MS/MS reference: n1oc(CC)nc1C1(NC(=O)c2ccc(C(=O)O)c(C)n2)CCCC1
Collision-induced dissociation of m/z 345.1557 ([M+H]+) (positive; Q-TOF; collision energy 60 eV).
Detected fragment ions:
67.0549:2 = C5H7+; 80.0501:15 = C5H6N+; 82.0660:7 = C5H8N+; 90.0346:33 = C6H4N+; 92.0500:8 = C6H6N+; 93.0341:24 = C6H5O+; 94.0294:15 = C5H4NO+; 108.0451:25 = C6H6NO+; 109.0294:2; 109.0769:26 = C6H9N2+; 118.0293:71 = C7H4NO+; 136.0397:100 = C7H6NO2+; 154.0503:4; 163.0504:3 = C8H7N2O2+; 229.0979:4 = C13H13N2O2+
